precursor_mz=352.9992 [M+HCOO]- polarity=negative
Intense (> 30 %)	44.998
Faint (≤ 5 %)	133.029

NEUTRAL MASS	308.0007
FORMULA	C15H10Cl2O3
PRECURSOR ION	C16H11Cl2O5-
NAME	3-[(2,3-dichlorophenyl)(hydroxy)methyl]-2-benzofuran-1(3H)-one
SMILES	O=C1OC(C(O)c2cccc(Cl)c2Cl)c2ccccc21
INSTRUMENT	Orbitrap ID-X
COLLISION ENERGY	stepped or merged NCE 15/20/60
